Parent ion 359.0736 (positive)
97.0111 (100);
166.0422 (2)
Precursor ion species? [M+H]+. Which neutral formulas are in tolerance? C10H14F4N6S2 (+1.6 ppm), C17H15ClN4OS (+2.3 ppm), C11H16F6O4S (-2.9 ppm); 145 CHNOPSFCl formulas within 10 ppm. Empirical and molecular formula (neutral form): C17H15ClN4OS. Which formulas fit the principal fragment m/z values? 97.0111 C5H5S+. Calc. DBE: 12. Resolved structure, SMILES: O=C(c1cn(Cc2cccs2)nn1)N1CCc2c(Cl)cccc2C1. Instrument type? Bruker timsTOF Pro 2. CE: 40 eV. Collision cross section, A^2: 258.9.
